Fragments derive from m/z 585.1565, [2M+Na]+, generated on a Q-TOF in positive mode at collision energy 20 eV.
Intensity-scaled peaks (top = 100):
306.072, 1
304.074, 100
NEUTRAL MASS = 281.0834
FORMULA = C12H15N3O3S
